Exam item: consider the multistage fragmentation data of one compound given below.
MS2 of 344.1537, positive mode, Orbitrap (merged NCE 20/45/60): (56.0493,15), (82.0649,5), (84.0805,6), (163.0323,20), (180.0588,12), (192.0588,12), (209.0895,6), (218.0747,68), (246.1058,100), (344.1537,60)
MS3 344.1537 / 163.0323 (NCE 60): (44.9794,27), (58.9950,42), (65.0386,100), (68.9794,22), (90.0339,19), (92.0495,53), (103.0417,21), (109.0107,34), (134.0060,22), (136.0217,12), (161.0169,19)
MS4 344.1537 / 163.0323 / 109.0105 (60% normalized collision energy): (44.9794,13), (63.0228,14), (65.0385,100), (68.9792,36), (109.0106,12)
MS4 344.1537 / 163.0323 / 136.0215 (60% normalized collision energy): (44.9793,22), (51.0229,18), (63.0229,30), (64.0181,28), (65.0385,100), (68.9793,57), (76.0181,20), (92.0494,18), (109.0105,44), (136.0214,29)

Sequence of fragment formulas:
C17H22N5OS+, minus C9H15N3O gives C8H7N2S+, minus C2H2N2 gives C6H5S+
C17H22N5OS+, minus C9H15N3O gives C8H7N2S+, minus CHN gives C7H6NS+
{"adduct": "[M+H]+", "formula": "C17H21N5OS", "smiles": "CCc1nc(C2CCCCN2c2ncnc3sc(C)c(C)c23)no1"}
